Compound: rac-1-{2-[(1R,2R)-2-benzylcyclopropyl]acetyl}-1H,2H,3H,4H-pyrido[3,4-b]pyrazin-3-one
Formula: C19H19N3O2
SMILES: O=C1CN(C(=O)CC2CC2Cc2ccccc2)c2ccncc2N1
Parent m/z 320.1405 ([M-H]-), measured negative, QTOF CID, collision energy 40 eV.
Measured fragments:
strong (>30%): 118.0412 134.0356 146.0356 148.0512
medium (5-30%): 120.0567 130.0413 292.1450 320.1403
weak (<5%): 93.0457 131.0491 133.0279 147.0436 175.0389
Ion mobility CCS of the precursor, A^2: 175.0
